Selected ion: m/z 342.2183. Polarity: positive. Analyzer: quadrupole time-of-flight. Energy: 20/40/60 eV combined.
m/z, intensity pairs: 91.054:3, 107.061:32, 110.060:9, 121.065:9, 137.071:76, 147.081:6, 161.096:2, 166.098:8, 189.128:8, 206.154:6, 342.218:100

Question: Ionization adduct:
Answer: [M+H]+
Question: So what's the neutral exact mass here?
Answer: 341.2103
Question: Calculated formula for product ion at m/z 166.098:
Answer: C8H12N3O+
Question: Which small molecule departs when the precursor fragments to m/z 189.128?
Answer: C7H11N3O
Question: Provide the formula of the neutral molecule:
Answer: C20H27N3O2
Question: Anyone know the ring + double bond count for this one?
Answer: 9
Question: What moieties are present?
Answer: methoxy, tertiary amine, benzene ring, pyrrolidine, pyrazole
Question: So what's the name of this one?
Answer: 3-(3-methoxyphenyl)-2,2-dimethyl-1-({1H,4H,6H,7H-pyrano[4,3-c]pyrazol-3-yl}methyl)pyrrolidine
Question: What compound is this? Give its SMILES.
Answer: c12[nH]nc(CN3CCC(c4cccc(OC)c4)C3(C)C)c1COCC2
